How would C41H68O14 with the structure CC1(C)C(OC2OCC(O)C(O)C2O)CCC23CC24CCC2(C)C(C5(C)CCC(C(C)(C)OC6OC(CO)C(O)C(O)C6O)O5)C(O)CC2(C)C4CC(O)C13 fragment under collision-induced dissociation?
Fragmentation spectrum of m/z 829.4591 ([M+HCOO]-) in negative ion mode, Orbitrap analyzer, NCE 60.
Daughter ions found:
55.018[51] 57.034[45] 59.013[785] 71.013[999] 73.029[267] 83.013[139] 85.029[595] 87.008[35] 87.045[67] 89.024[315] 95.013[116] 99.008[86] 101.024[580] 113.024[359] 119.034[63] 161.045[29]
